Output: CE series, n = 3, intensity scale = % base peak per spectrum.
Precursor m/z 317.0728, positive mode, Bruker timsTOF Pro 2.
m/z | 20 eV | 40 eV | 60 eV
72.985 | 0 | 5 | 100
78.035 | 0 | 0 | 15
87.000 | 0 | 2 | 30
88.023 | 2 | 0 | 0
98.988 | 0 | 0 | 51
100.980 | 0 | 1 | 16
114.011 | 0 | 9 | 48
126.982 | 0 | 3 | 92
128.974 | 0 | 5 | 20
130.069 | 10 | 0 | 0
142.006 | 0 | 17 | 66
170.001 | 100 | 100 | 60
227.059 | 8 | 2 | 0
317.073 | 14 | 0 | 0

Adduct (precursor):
[M+H]+
Assigned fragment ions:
170.001 C7H5ClNO2+, 142.006 C6H5ClNO+, 130.069 C6H12NS+, 126.982 C5H2ClNO+, 114.011 C5H5ClN+, 98.988 C4H2ClN+, 78.035 C5H4N+
Neutral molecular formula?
C13H17ClN2O3S
Structure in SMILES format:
COc1ncc(C(=O)N2CC(C)S(=O)C(C)C2)cc1Cl
